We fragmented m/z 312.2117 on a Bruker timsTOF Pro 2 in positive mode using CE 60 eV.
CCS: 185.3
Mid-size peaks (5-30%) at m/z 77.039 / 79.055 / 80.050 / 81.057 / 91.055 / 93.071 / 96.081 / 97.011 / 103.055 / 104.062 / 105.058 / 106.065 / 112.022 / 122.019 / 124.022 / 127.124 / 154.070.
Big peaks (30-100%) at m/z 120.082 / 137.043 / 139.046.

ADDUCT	[M+H]+
FORMULA	C16H29N3OS
SMILES	CCC(CO)N1CCN(Cc2cnc(C(C)(C)C)s2)CC1
NAME	2-{4-[(2-tert-butyl-1,3-thiazol-5-yl)methyl]piperazin-1-yl}butan-1-ol
